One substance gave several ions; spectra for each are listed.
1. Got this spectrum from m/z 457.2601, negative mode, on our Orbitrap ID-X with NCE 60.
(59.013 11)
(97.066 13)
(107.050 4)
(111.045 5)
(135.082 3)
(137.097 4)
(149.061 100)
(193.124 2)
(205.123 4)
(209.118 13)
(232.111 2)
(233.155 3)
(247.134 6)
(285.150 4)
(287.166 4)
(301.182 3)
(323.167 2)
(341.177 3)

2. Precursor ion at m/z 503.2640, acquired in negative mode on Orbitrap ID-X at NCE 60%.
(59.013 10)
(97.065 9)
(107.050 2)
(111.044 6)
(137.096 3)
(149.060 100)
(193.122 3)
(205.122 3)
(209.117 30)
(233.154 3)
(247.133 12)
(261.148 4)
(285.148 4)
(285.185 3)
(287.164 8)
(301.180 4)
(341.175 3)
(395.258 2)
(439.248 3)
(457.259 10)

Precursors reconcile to 458.2674 from 457.2601 as [M-H]-, 458.2658 from 503.2640 as [M+HCOO]-.
1. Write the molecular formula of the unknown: C27H38O6
2. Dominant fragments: from the [M+HCOO]- precursor, 457.259 C27H37O6-, 247.133 C15H19O3-, 209.117 C12H17O3-, 149.060 C9H9O2-, 59.013 C2H3O2-
3. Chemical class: Lipids and lipid-like molecules > Prenol lipids
4. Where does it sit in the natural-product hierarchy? Terpenoids; Triterpenoids; Lanostane, Tirucallane and Euphane triterpenoids
5. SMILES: C1(O)CC2C(C)(C)C(=O)CCC2(C)C2=C1C1(C)C(=O)CC(C(C)CCC(=O)O)C1(C)CC2=O
6. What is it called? lucidenic acid A
7. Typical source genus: Ganoderma
